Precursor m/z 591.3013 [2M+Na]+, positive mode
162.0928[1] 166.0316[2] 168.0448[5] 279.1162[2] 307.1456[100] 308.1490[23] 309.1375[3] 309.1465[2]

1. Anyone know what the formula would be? C14H24N2O2S
2. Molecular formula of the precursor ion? C28H48N4NaO4S2+
3. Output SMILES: CC(C)(SCC(=O)NC1CCC1)C(=O)NC1CCC1
4. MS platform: Bruker timsTOF Pro 2
5. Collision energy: 60 eV
6. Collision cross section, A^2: 243.3
